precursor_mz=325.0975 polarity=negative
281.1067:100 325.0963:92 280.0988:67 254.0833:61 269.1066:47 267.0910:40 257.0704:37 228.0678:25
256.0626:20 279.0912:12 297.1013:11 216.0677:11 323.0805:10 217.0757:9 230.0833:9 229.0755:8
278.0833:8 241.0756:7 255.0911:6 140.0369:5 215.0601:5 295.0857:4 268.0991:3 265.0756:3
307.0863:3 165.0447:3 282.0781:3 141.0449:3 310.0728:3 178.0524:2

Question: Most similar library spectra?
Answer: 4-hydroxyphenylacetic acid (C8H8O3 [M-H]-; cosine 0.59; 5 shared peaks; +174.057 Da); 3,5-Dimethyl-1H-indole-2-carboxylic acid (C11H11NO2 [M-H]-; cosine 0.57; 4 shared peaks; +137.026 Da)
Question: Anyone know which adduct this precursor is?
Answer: [M-H]-
Question: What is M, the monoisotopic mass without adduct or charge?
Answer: 326.1055
Question: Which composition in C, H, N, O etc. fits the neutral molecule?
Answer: C21H14N2O2
Question: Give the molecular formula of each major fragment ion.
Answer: 297.1013 C20H13N2O-, 281.1067 C20H13N2-, 280.0988 C20H12N2-, 279.0912 C20H11N2-, 217.0757 C15H9N2-, 216.0677 C15H8N2-, 215.0601 C15H7N2-, 140.0369 C9H4N2-
Question: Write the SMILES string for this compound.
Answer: c1c(-c2ccc(-c3c(O)cccc3O)cc2)ccc2[nH]cc(C#N)c12
Question: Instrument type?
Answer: Orbitrap ID-X
Question: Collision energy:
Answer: NCE 60%
